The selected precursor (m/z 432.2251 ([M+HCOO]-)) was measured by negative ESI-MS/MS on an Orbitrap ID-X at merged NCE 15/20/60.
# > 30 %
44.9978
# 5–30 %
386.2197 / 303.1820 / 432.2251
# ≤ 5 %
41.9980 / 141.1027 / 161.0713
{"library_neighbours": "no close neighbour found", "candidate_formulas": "C18H31F2N5S (+0.2 ppm), C20H29N5O3 (-0.4 ppm), C14H35Cl2N7O (-2.9 ppm), C15H29F4N5O2 (+3.0 ppm); 23 CHNOPSFCl formulas within 5 ppm", "formula": "C20H29N5O3", "fragments": "386.2197 C20H28N5O3-, 303.1820 C16H23N4O2-, 141.1027 C7H13N2O-, 41.9980 CNO-", "smiles": "Cn1cncc1C1C(C(=O)N2CCCC(CC(N)=O)C2)CCC(=O)N1C1CC1"}
